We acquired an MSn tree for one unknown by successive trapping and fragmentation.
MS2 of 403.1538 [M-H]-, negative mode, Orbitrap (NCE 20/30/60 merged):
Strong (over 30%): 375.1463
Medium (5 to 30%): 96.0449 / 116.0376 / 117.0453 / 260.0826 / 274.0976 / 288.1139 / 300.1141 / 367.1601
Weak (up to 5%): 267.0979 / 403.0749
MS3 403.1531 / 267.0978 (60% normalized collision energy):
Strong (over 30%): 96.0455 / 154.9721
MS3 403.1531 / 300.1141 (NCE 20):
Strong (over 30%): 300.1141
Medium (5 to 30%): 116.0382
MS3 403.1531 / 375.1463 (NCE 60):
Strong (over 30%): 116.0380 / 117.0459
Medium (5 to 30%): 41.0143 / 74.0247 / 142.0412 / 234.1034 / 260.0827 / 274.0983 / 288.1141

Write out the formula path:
C21H19N6O3-, minus N2 gives C21H19N4O3-
Q: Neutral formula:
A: C21H20N6O3
Q: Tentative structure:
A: O=C1COCC(CC2CN(C(=O)c3cccc(-n4cnnn4)c3)c3ccccc32)N1
